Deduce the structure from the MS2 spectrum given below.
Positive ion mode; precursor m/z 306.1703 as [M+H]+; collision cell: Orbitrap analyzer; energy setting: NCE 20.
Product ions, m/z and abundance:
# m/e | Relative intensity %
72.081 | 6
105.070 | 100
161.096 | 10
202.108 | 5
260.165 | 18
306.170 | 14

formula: C17H23NO4
groups: carboxylic acid; amide; benzene ring
smiles: CCCN(Cc1ccc(C)cc1)C(=O)C1CCC(C(=O)O)O1
